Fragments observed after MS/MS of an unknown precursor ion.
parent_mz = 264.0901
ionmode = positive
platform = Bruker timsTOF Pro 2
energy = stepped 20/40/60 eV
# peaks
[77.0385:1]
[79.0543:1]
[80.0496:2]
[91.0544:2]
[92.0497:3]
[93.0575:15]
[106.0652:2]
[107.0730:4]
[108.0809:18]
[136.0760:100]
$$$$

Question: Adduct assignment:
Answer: [M+H]+
Question: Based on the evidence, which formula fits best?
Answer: C13H14ClN3O
Question: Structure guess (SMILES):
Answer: c1(C)cc(C)c(CNc2ccc(Cl)cn2)c(=O)[nH]1
Question: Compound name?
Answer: 3-{[(5-chloropyridin-2-yl)amino]methyl}-4,6-dimethyl-1,2-dihydropyridin-2-one
